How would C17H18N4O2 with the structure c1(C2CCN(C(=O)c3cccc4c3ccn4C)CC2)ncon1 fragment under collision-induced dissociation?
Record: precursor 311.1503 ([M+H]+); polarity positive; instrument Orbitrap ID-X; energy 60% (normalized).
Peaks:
{"peak_mz": [95.049, 103.054, 106.065, 128.049, 130.065, 148.075, 158.060, 158.071], "RelativeIntensity": [4, 23, 4, 5, 63, 100, 78, 28], "assignment": ["C6H7O+", "", "", "C9H6N+", "C9H8N+", "", "C10H8NO+", ""]}
